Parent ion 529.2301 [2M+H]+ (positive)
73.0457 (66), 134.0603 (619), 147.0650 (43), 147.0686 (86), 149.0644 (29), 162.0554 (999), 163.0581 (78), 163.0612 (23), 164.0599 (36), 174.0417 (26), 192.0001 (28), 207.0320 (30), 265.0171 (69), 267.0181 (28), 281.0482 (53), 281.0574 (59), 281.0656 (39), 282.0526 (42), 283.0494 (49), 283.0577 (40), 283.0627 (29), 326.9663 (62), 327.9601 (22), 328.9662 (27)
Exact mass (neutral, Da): 264.1110
Molecular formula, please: C13H16N2O4
Key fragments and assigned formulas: 162.0554 C9H8NO2+; 134.0603 C8H8NO+
Any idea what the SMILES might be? CCNC(=O)COC(=O)c1cccc(NC(C)=O)c1
Which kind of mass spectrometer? Bruker timsTOF Pro 2
Which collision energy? 60 eV
Collision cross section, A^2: 216.8
